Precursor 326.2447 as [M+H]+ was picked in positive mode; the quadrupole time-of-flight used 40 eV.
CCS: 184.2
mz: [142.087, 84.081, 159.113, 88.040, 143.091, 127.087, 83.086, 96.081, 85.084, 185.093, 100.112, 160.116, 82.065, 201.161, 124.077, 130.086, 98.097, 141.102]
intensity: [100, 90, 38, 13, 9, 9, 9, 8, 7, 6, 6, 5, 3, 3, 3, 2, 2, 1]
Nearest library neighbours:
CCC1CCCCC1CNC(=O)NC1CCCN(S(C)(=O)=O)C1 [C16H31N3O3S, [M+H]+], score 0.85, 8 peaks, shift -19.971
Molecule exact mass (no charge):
325.2365
Which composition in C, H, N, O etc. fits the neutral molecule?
C17H31N3O3
What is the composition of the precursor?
C17H32N3O3+
Label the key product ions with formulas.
185.093 C8H13N2O3+; 159.113 C7H15N2O2+; 142.087 C7H12NO2+; 127.087 C6H11N2O+; 96.081 C6H10N+; 88.040 C3H6NO2+; 84.081 C5H10N+; 83.086 C6H11+
Q: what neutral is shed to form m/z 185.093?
C9H19N
Degrees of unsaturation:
4
Write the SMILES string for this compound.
CC(C)OCC(=O)N1CCC(NC(=O)NC2CCCCC2)CC1
